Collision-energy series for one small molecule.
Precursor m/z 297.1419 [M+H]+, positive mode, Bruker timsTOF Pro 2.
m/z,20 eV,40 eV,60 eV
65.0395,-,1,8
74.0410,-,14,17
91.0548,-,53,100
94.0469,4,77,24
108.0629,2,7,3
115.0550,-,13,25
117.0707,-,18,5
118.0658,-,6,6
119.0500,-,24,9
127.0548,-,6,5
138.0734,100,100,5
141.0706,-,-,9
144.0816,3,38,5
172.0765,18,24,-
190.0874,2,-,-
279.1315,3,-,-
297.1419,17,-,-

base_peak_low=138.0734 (C5H10F2NO+); base_peak_high=91.0548 (C7H7+)
Q: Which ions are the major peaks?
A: 172.0765 C8H11FNO2+; 138.0734 C5H10F2NO+; 94.0469 C3H6F2N+; 91.0548 C7H7+; 74.0410 C3H5FN+
Q: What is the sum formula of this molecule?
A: C15H18F2N2O2
Q: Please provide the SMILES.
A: Cc1ccc(-c2cc(CN(CCO)CC(F)F)on2)cc1
